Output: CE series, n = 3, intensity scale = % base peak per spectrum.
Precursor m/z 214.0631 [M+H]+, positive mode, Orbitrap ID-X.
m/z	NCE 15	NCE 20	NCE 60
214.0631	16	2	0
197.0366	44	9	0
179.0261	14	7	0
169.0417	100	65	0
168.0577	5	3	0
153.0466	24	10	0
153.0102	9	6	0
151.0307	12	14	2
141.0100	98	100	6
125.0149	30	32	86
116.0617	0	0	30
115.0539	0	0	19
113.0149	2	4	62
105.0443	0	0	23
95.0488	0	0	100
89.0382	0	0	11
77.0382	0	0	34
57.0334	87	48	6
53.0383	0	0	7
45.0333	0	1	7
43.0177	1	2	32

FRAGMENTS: 197.0366 C10H10ClO2+; 179.0261 C10H8ClO+; 169.0417 C9H10ClO+; 153.0466 C9H10Cl+; 151.0307 C9H8Cl+; 141.0100 C7H6ClO+; 125.0149 C7H6Cl+; 116.0617 C9H8+
FORMULA: C10H12ClNO2
SMILES: c1ccc(Cl)cc1C(N)(CC)C(=O)O
